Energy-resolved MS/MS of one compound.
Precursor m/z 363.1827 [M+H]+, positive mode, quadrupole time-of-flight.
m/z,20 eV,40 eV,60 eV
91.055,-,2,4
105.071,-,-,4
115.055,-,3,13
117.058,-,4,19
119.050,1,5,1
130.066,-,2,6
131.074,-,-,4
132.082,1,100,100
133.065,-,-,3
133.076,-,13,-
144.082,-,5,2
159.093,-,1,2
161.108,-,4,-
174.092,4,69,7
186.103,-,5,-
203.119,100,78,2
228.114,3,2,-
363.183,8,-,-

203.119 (C12H15N2O+) dominates at low energy and 132.082 (C9H10N+) at high energy.
1. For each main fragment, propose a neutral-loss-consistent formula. 203.119 C12H15N2O+; 174.092 C11H12NO+; 133.076 C8H9N2+; 132.082 C9H10N+; 117.058 C8H7N+; 115.055 C9H7+
2. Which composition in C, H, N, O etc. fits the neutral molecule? C21H22N4O2
3. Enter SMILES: CC(=O)Nc1cccc2c1CCN(Cc1noc(-c3ccccc3C)n1)C2
